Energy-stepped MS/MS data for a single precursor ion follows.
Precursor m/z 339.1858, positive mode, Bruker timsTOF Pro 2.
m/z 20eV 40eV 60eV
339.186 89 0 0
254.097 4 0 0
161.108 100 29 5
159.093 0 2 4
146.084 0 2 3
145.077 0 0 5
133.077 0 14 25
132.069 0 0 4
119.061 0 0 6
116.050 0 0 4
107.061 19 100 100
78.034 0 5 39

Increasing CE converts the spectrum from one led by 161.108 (C10H13N2+) to one led by 107.061 (C6H7N2+).
What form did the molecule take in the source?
[M+H]+
What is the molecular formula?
C16H26N4O2S
Which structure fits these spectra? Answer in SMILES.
C1CC(N(C)S(=O)(=O)N2CCCCC2)CCN1c1ccccn1
Identify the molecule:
N-methyl-N-[1-(pyridin-2-yl)piperidin-4-yl]piperidine-1-sulfonamide
